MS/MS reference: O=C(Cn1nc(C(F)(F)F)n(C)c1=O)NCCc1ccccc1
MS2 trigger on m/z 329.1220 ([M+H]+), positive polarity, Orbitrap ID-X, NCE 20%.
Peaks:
high: 105.069 [C8H9+] 329.122 [C14H16F3N4O2+]. mid: 122.096 [C8H12N+] 171.080 180.038 [C5H5F3N3O+] 311.111 [C14H14F3N4O+]. low: 185.071 208.033 [C6H5F3N3O2+].
